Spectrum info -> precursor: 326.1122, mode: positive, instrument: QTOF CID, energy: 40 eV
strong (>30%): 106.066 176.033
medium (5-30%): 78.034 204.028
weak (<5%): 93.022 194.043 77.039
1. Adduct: [M+H]+
2. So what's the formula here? C15H14F3N3O2
3. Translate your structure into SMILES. CC(NC(=O)c1cccc(OCC(F)(F)F)n1)c1ccccn1
4. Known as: N-[1-(pyridin-2-yl)ethyl]-6-(2,2,2-trifluoroethoxy)pyridine-2-carboxamide
